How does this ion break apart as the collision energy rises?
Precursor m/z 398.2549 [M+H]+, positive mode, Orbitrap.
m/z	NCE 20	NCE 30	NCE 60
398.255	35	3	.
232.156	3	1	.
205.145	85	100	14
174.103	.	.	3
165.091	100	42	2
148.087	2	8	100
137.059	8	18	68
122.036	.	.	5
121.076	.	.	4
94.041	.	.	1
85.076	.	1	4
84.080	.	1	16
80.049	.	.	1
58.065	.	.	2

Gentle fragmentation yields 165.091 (C10H13O2+) as the main ion, while stronger fragmentation makes 148.087 (C8H10N3+) the main ion.
FRAGMENTS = 205.145 C11H17N4+, 165.091 C10H13O2+, 148.087 C8H10N3+, 137.059 C8H9O2+, 84.080 C5H10N+
FORMULA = C22H31N5O2
CLASS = Piperazines
SMILES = CCOc1ccc(CN2CCc3nc(N4CCN(C)CC4)ncc3C2)cc1OC
NAME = 1-{6-[(4-ETHOXY-3-METHOXYPHENYL)METHYL]-5H,6H,7H,8H-PYRIDO[4,3-D]PYRIMIDIN-2-YL}-4-METHYLPIPERAZINE
